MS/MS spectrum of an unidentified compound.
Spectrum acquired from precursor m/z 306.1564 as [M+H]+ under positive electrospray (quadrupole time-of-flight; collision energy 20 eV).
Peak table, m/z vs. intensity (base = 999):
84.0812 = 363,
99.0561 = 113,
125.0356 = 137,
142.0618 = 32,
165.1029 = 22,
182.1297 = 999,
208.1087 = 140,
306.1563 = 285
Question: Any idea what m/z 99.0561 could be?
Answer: C4H7N2O+
Question: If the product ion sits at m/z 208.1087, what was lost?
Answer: C4H6N2O
Question: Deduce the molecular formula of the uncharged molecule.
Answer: C14H19N5O3
Question: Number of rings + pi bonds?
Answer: 8
Question: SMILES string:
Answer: C1(Oc2cnn(C)c2)CCCC1NC(=O)c1c[nH]c(=O)n1C
Question: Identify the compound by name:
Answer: 3-methyl-N-[(1S,2R)-2-[(1-methyl-1H-pyrazol-4-yl)oxy]cyclopentyl]-2-oxo-2,3-dihydro-1H-imidazole-4-carboxamide
